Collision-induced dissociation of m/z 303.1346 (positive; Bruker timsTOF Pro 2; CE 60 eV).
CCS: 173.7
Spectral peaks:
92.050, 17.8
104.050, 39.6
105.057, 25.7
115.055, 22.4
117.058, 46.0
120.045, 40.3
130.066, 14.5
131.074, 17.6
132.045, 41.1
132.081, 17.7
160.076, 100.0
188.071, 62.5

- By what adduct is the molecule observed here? [M+H]+
- Which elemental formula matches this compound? C16H18N2O4
- Proposed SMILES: O=C(NC1CC(C(=O)O)C1)c1ccc(N2CCCC2=O)cc1
